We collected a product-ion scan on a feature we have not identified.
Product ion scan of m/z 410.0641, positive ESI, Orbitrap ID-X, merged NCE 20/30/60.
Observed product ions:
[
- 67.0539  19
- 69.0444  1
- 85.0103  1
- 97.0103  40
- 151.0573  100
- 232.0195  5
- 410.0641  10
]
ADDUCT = [M+H]+
FORMULA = C19H20ClNO3S2
SMILES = O=C(N1CC(S(=O)(=O)c2ccc(Cl)cc2)C1)C1(c2cccs2)CCCC1
